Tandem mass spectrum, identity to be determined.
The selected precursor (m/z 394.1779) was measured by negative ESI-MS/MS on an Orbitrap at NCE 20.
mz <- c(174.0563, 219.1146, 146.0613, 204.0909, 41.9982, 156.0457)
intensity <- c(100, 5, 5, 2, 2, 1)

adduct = [M-H]-
formula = C22H25N3O4
smiles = COc1ccc(C(=O)N2CCCC2)cc1NC(=O)NC1c2ccccc2CC1O
